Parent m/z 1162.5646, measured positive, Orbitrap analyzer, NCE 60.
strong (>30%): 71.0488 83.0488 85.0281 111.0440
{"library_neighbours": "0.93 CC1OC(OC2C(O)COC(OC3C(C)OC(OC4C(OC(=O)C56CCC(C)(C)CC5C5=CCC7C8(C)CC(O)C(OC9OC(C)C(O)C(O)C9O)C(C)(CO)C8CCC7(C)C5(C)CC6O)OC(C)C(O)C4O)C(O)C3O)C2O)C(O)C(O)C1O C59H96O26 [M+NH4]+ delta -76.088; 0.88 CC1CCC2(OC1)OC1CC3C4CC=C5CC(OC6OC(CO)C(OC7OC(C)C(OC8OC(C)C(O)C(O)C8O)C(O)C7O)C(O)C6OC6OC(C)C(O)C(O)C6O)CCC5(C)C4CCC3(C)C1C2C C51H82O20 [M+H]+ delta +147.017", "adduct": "[M+NH4]+", "formula": "C55H84O25", "fragments": "111.0440 C6H7O2+; 85.0281 C4H5O2+; 83.0488 C5H7O+; 71.0488 C4H7O+", "class": "Lipids and lipid-like molecules > Prenol lipids > Terpene glycosides", "smiles": "CC(=O)OC1C(C)OC(OC(=O)C23CCC(C)(C)CC2C2=CCC4C5(C)CC(O)C(OC6OC(C(=O)O)C(O)C(O)C6O)C(C)(C(=O)O)C5CCC4(C)C2(C)CC3)C(OC2OC(C)C(O)C(O)C2O)C1OC1OCC(O)(CO)C1O"}
